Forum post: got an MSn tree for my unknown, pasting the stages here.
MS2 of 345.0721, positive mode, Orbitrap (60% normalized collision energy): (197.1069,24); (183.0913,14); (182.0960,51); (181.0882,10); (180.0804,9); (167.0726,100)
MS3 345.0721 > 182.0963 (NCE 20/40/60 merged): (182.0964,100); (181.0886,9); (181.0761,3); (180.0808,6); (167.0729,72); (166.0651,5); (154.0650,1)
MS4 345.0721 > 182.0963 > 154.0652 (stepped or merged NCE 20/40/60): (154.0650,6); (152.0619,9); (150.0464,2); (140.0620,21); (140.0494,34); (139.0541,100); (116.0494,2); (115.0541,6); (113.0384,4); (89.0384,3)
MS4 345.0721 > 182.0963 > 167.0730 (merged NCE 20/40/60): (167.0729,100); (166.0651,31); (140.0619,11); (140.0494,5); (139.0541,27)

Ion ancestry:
C17H17N2O2S2+ -(C4H5NO2S2)-> C13H12N+ -(C2H4)-> C11H8N+
C17H17N2O2S2+ -(C4H5NO2S2)-> C13H12N+ -(CH3)-> C12H9N+
{"adduct": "[M+H]+", "formula": "C17H16N2O2S2", "smiles": "s1cccc1S(=O)(=O)NCc1cccnc1-c1cccc(C)c1", "name": "N-{[2-(3-METHYLPHENYL)PYRIDIN-3-YL]METHYL}THIOPHENE-2-SULFONAMIDE"}
